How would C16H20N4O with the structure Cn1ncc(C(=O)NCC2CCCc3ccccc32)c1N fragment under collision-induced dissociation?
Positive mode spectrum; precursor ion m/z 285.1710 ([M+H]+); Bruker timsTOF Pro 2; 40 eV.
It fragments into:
strong (>30%): 98.0721 117.0705 124.0513 145.1017
medium (5-30%): 91.0547 97.0642 105.0704 115.0548 123.0672 130.0783 143.0867 285.1715
Collision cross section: 171.3
